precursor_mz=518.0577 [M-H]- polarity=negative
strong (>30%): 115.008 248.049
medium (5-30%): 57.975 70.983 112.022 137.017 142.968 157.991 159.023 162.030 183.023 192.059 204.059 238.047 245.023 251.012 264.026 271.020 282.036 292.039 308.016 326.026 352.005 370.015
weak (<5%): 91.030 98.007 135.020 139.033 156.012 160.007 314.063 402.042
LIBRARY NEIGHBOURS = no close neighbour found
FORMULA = C16H21N7O7S3
CLASS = Beta lactams
NAME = Cefminox
SMILES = COC1(NC(=O)CSCC(N)C(=O)O)C(=O)N2C(C(=O)O)=C(CSc3nnnn3C)CSC21
INSTRUMENT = Orbitrap ID-X
COLLISION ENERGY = NCE 15/20/60 merged
